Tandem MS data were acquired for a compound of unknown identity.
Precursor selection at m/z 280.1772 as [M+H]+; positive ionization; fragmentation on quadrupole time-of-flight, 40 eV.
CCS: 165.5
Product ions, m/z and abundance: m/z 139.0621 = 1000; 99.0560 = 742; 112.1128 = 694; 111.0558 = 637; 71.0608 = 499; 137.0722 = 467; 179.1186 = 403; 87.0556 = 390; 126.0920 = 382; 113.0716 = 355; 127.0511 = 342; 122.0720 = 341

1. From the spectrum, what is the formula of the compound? C13H21N5O2
2. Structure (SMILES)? CCn1nncc1C(=O)N1CCNC(=O)C1CC(C)C
